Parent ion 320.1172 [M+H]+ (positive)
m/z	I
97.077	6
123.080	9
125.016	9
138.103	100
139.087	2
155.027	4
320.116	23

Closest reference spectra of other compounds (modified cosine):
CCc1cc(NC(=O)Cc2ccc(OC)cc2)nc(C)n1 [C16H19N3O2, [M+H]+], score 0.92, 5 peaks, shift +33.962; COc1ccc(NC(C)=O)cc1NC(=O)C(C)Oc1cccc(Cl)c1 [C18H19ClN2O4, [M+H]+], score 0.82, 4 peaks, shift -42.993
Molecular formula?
C16H18ClN3O2
Label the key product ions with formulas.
155.027 C8H8ClO+; 138.103 C7H12N3+; 125.016 C7H6Cl+; 123.080 C8H11O+
m/z 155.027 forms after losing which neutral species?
C8H11N3O
Functional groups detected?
amide; methoxy; benzene ring; pyrimidine; aryl chloride
Structure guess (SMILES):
CCc1cc(NC(=O)Cc2c(Cl)cccc2OC)nc(C)n1
Instrument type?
Bruker timsTOF Pro 2
Which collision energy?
stepped 20/40/60 eV
Collision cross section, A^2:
176.7
